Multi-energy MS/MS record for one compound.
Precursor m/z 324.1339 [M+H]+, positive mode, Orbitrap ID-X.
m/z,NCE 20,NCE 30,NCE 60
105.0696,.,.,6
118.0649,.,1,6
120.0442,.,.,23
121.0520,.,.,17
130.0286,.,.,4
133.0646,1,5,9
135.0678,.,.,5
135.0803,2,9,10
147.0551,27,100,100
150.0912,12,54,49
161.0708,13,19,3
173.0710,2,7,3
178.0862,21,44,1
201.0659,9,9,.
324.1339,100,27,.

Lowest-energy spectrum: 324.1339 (C18H18N3O3+) on top. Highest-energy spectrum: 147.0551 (C8H7N2O+) on top.
{"formula": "C18H17N3O3", "name": "N-(2-methoxyphenyl)-2-(4-oxoquinazolin-3(4H)-yl)propanamide", "smiles": "COc1ccccc1NC(=O)C(C)n1cnc2ccccc2c1=O"}
